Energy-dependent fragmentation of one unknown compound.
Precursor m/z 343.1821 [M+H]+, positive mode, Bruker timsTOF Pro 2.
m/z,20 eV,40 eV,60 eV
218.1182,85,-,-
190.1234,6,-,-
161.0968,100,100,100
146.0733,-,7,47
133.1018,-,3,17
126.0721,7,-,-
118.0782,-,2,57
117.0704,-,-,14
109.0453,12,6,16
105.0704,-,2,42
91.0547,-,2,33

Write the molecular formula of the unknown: C20H23FN2O2
Write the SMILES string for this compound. CC(C)(C)c1ccc(C(=O)NCC(=O)NCc2ccc(F)cc2)cc1
